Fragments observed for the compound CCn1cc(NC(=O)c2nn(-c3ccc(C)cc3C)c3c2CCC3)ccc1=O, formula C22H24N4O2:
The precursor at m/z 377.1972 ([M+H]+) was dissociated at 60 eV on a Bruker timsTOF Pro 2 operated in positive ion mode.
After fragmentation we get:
MAJOR, >30%:
119.025 [C6H3N2O+] 137.035 [C6H5N2O2+] 165.066 [C8H9N2O2+]
MODERATE, 5-30%:
158.097 184.113 196.102 213.139 [C14H17N2+] 239.118 [C15H15N2O+]
CCS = 206.7
